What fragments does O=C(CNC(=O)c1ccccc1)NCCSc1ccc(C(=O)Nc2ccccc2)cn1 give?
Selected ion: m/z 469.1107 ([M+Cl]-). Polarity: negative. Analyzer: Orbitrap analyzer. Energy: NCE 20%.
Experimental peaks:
High (above 30% of base peak):
160.0395, 229.0431, 272.0852, 433.1331 [C23H21N4O3S-]
Mid (5-30%):
212.0820
Low (below 5%):
252.0771, 469.1086
